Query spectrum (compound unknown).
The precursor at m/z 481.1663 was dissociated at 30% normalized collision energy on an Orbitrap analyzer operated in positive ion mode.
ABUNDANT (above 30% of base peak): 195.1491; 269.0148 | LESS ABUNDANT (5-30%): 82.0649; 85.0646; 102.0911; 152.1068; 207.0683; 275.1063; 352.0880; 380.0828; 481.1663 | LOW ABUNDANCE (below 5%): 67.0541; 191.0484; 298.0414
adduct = [M+H]+
formula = C22H29ClN4O4S
name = 1-{[1-(4-CHLOROPHENYL)-3,5-DIMETHYL-1H-PYRAZOL-4-YL]SULFONYL}-N-[(OXOLAN-2-YL)METHYL]PIPERIDINE-4-CARBOXAMIDE
smiles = Cc1nn(-c2ccc(Cl)cc2)c(C)c1S(=O)(=O)N1CCC(C(=O)NCC2CCCO2)CC1
